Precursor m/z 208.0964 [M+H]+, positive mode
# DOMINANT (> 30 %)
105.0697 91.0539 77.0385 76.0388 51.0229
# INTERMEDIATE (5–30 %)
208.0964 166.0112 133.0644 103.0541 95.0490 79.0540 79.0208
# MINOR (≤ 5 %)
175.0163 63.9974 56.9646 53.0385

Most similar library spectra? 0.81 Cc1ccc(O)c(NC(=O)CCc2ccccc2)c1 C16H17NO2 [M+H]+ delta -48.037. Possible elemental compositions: C9H15F2NS (-1.0 ppm), C11H13NO3 (-2.0 ppm), C6H14ClN5O (+2.1 ppm), C5H14N5O2P (+3.0 ppm). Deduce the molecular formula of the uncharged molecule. C11H13NO3. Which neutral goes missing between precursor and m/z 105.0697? C3H5NO3. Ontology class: Organic acids and derivatives > Carboxylic acids and derivatives. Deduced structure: C(=O)(CCc1ccccc1)NCC(=O)O. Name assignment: Phenylpropionylglycine. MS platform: Orbitrap ID-X, MSn scans merged into one pseudo-MS2. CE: stepped or merged NCE 15/20/40/60.
